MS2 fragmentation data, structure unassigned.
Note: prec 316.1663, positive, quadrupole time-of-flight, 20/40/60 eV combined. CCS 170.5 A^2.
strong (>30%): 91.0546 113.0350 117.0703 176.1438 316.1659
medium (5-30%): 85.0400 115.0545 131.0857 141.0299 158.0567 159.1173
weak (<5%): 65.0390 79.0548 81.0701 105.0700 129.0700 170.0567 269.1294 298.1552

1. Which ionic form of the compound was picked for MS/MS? [M+H]+
2. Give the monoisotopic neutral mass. 315.1583
3. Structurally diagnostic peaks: 91.0546 = benzyl/tropylium
4. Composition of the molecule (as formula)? C17H21N3O3
5. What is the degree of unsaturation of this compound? 9
6. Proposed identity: 3-{2-oxo-2-[2-(2-phenylethyl)pyrrolidin-1-yl]ethyl}imidazolidine-2,4-dione
7. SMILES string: O=C1CNC(=O)N1CC(=O)N1CCCC1CCc1ccccc1
